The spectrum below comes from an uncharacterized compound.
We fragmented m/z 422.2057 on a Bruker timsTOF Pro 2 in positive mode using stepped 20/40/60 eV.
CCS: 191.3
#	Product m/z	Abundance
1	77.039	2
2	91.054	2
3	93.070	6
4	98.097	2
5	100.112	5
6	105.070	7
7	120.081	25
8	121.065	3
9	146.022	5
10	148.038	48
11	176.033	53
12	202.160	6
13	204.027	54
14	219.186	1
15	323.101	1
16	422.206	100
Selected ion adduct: [M+H]+
Determine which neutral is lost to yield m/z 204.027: C14H22N2
Which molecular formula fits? C22H26F3N3O2
Calc. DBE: 10
Notes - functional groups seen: amide, tertiary amine, benzene ring, pyridine, piperidine, trifluoromethyl
Please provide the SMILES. CC1CCCN(Cc2ccccc2CNC(=O)Cn2cc(C(F)(F)F)ccc2=O)C1
